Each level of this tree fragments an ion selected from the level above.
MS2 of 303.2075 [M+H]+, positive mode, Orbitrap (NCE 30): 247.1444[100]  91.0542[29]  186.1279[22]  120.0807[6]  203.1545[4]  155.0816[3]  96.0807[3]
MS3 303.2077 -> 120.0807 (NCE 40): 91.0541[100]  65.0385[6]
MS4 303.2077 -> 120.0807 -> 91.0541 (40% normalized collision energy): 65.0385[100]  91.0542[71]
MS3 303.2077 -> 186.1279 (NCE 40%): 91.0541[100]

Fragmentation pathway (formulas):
C18H27N2O2+ -(C10H17NO2)-> C8H10N+ -(CH3N)-> C7H7+
C18H27N2O2+ -(C5H11NO2)-> C13H16N+
Composition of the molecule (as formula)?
C18H26N2O2
Tentative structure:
c1cccc(CN2CC(NC(=O)OC(C)(C)C)C3(CC3)C2)c1
